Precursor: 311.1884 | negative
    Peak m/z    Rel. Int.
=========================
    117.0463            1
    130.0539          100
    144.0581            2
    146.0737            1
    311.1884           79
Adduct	[M-H-H2O]-
Neutral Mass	330.2056
Candidate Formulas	C11H26N10S (-0.1 ppm), C9H28FN8O2P (+1.7 ppm), C18H26N4O2 (+2.0 ppm), C16H31N2O3P (-3.0 ppm), C13H27ClN8 (+4.6 ppm); 19 CHNOPSFCl formulas within 10 ppm
Formula	C18H26N4O2
Fragments	130.0539 C8H6N2-
Smiles	COC1CNC(C(=O)NCCc2nc3ccccc3n2C(C)C)C1
Name	(2R,4S)-4-methoxy-N-{2-[1-(propan-2-yl)-1H-1,3-benzodiazol-2-yl]ethyl}pyrrolidine-2-carboxamide
Instrument	Bruker timsTOF Pro 2
Collision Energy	40 eV
Ccs	172.2
